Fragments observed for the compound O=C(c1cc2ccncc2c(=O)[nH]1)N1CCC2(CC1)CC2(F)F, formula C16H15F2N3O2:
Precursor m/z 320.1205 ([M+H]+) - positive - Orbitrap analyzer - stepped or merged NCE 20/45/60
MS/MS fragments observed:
m/e I(rel)
320.1202 1.00
270.1237 0.92
145.0396 0.77
202.0610 0.57
117.0446 0.20
147.0552 0.17
96.0806 0.12
160.0631 0.06
163.0502 0.04
190.0611 0.03
98.0964 0.03
300.1144 0.02
175.0503 0.02
